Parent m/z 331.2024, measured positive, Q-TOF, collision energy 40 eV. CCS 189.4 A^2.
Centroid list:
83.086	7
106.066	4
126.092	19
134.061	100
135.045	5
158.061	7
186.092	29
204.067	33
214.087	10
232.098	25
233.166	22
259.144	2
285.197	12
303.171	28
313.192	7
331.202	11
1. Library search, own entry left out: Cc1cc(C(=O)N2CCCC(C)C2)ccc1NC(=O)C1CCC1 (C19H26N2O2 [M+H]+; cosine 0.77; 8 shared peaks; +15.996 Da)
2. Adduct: [M+H]+
3. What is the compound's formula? C19H26N2O3
4. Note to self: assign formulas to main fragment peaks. 303.171 C17H23N2O3+; 285.197 C18H25N2O+; 233.166 C14H21N2O+; 232.098 C13H14NO3+; 204.067 C11H10NO3+; 186.092 C12H12NO+; 134.061 C8H8NO+; 126.092 C7H12NO+
5. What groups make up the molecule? amide, alcohol, benzene ring, piperidine
6. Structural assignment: Cc1cc(C(=O)N2CCC(C)CC2)ccc1NC(=O)C1(O)CCC1
